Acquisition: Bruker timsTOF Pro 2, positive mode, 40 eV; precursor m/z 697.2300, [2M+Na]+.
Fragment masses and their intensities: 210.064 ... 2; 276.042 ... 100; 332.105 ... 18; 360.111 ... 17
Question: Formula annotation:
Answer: C14H19N5O3S
Question: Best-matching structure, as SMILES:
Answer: CC(C)(C)S(=O)(=O)CCNC(=O)c1cccc(-n2cnnn2)c1
